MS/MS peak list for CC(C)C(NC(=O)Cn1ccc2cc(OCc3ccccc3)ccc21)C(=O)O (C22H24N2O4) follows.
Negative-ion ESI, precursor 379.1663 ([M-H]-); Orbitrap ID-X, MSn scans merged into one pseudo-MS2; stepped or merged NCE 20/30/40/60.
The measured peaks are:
41.9982|4,116.0502|29,116.0710|52,131.0370|34,132.0450|6,144.0447|100,145.0526|3,147.0315|4,243.1126|5,244.1202|15
288.1097|16,379.1640|25
